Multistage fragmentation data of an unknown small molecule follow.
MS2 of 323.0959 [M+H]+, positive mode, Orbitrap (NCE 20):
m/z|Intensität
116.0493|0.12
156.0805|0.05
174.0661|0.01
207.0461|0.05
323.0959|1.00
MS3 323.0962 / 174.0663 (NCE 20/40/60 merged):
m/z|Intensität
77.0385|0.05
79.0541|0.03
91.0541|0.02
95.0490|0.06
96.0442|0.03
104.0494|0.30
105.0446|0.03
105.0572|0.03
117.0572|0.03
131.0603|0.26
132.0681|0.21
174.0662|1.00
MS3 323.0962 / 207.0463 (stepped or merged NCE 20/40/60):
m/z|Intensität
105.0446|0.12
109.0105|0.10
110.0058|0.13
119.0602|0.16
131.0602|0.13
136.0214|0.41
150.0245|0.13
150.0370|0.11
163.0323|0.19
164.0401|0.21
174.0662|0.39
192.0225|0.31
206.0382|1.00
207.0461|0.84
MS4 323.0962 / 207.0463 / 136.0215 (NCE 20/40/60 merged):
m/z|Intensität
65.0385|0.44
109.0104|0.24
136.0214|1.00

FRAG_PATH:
C17H15N4OS+, minus C8H6N gives C9H9N3OS+
Question: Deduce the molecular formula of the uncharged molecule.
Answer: C17H14N4OS
Question: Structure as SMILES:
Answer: c1csc(-c2nn(Cc3ccccc3C#N)c(=O)n2C2CC2)c1
